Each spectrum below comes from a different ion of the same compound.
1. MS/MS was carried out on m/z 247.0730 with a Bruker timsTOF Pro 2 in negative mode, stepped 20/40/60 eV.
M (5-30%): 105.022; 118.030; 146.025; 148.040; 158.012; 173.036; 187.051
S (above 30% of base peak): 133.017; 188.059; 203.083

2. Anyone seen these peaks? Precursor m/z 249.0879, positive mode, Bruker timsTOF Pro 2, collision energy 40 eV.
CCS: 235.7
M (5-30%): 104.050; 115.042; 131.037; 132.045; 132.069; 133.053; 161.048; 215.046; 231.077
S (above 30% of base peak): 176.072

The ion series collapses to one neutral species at 248.0803 from 247.0730 as [M-H]-; 248.0806 from 249.0879 as [M+H]+.
{"formula": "C12H12N2O4", "fragments": "from the [M+H]+ precursor, 231.077 C12H11N2O3+; 215.046 C11H7N2O3+", "smiles": "COc1ccc(-c2cc(C(=O)O)[nH]n2)cc1OC"}
